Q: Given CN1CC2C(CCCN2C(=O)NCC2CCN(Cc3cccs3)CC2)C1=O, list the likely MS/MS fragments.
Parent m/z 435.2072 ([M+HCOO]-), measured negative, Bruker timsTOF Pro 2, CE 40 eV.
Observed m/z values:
96.0452 3
151.0879 8
153.1030 100
235.0923 15
389.2014 12
CCS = 214.5
